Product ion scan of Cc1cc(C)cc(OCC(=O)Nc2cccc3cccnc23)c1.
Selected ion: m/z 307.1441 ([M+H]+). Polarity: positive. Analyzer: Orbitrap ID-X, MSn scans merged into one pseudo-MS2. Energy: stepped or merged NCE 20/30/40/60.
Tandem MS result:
ABUNDANT: 129.057 157.076 168.068 185.071 289.134 307.144
LESS ABUNDANT: 105.070 123.080 135.080 145.076 155.060 156.068
